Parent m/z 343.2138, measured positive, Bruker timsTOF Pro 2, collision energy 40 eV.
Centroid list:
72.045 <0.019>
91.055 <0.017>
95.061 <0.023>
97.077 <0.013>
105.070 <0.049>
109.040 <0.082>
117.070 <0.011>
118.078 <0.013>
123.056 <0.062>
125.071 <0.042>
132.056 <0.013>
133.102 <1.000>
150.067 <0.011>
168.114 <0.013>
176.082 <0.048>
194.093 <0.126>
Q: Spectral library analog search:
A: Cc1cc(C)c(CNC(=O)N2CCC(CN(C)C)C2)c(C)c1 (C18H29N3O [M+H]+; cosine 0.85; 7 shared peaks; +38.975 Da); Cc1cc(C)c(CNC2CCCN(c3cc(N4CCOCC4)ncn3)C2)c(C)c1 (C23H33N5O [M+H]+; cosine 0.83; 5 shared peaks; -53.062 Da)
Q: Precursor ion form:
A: [M+H]+
Q: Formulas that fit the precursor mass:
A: C12H26N10S (+0.8 ppm), C19H26N4O2 (+2.8 ppm), C12H23FN10O (+7.3 ppm), C14H24F2N8 (-7.8 ppm); 33 CHNOPSFCl formulas within 10 ppm
Q: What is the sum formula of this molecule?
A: C19H26N4O2
Q: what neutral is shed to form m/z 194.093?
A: C10H15N
Q: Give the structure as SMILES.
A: O=C(NCc1c(C)cc(C)cc1C)N1CCOC(c2ccnn2C)C1
